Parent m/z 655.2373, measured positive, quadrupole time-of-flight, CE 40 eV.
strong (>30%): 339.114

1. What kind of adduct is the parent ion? [2M+Na]+
2. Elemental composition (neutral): C17H20N2O2S
